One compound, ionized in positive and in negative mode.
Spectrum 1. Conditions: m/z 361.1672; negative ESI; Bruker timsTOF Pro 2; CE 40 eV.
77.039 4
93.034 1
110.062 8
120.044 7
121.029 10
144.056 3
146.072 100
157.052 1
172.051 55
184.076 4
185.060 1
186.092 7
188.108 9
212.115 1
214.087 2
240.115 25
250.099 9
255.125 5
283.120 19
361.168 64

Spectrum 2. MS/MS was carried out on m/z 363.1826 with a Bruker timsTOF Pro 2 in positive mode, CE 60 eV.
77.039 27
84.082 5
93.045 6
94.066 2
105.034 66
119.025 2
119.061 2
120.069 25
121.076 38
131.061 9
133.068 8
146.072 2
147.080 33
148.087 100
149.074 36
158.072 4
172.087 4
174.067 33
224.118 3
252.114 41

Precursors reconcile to 362.1745 from 361.1672 as [M-H]-; 362.1753 from 363.1826 as [M+H]+.
FORMULA: C21H22N4O2
FRAGMENTS: from the [M-H]- precursor, 283.120 C15H15N4O2-; 240.115 C14H14N3O-; 172.051 C9H6N3O-; 146.072 C8H8N3-; 121.029 C7H5O2-
SMILES: Cc1cn2cc(NC(=O)C3CCCCN3C(=O)c3ccccc3)ccc2n1
